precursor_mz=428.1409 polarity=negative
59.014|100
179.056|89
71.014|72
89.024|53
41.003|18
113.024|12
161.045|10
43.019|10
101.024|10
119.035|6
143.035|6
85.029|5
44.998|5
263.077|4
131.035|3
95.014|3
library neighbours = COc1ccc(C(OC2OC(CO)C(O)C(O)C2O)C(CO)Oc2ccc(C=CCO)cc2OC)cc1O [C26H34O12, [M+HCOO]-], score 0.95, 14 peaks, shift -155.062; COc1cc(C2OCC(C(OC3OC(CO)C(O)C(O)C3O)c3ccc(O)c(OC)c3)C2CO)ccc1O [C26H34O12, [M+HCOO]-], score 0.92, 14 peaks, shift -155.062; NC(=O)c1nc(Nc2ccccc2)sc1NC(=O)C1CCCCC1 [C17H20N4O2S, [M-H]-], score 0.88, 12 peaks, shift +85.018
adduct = [M+HCOO]-
candidate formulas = C14H25NO11 (-0.2 ppm), C17H28Cl2FNO3 (-0.9 ppm), C15H29NO6S2 (-2.4 ppm); 48 CHNOPSFCl formulas within 5 ppm
formula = C14H25NO11
smiles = C(O)C1OC(O)C(NC(C)=O)C(O)C1OC1OC(CO)C(O)C(O)C1O
name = N-acetyllactosamine
instrument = Orbitrap ID-X, MSn scans merged into one pseudo-MS2
collision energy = NCE 15/20/40/60 merged
